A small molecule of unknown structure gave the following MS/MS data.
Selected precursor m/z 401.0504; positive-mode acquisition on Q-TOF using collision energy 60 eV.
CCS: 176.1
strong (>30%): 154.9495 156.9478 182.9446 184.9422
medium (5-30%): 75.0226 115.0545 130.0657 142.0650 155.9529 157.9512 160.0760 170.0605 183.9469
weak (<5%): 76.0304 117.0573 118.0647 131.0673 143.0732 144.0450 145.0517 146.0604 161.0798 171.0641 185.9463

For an [M+H]+ ion, the uncharged species has mass 401.0504 - 1.0073 = 400.0431 Da.
The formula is C19H17BrN2O3 (+2.2 ppm, RDBE 12).
Main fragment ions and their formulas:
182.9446 C7H4BrO+, loss of C12H14N2O2
170.0605 C11H8NO+, loss of C8H10BrNO2
160.0760 C10H10NO+, loss of C9H8BrNO2
154.9495 C6H4Br+, loss of C13H14N2O3
145.0517 C9H7NO+, loss of C10H11BrNO2
142.0650 C10H8N+, loss of C9H10BrNO3
130.0657 C9H8N+, loss of C10H10BrNO3; indolylmethyl (quinolinium)
115.0545 C9H7+, loss of C10H11BrN2O3
75.0226 C6H3+, loss of C13H15BrN2O3
Fragment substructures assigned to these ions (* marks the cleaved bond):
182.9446 *C(=O)c1ccccc1Br
170.0605 *C(=O)C(*)Cc1c[nH]c2ccccc12
154.9495 *c1ccccc1Br
142.0650 *C(*)Cc1c[nH]c2ccccc12
Q: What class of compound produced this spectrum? Benzenoids / Benzene and substituted derivatives
Record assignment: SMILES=COC(=O)C(Cc1c[nH]c2ccccc12)NC(=O)c1ccccc1Br; formula=C19H17BrN2O3
